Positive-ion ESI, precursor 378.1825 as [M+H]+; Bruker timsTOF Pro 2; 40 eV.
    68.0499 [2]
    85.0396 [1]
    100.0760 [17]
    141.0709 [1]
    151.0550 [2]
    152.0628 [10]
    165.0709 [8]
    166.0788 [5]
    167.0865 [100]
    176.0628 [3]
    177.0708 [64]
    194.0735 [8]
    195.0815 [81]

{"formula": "C22H23N3O3", "fragments": "195.0815 C14H11O+, 177.0708 C14H9+, 167.0865 C13H11+, 166.0788 C13H10+, 165.0709 C13H9+, 152.0628 C12H8+, 100.0760 C5H10NO+", "smiles": "c1(C2CC(OC)CN2C(=O)C2CC2c2ccc3ccccc3c2)nnc(C)o1"}
